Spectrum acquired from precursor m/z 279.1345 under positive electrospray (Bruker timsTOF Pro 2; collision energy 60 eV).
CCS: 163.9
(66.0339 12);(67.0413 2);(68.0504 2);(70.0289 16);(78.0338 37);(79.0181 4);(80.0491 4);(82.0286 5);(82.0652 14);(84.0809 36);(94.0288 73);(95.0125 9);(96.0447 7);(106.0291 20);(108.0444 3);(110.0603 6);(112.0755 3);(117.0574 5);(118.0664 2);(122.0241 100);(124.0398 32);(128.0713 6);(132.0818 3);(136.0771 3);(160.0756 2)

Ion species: [M+H]+. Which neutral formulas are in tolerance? C14H18N2O4 (+2.0 ppm), C15H14N6 (-2.8 ppm), C8H19N6O3P (+5.7 ppm); 19 CHNOPSFCl formulas within 10 ppm. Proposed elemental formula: C14H18N2O4. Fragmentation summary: 122.0241 C6H4NO2+; 94.0288 C5H4NO+; 78.0338 C5H4N+. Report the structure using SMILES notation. CCOc1ccc(C(=O)N2CCCC(C(=O)O)C2)cn1.
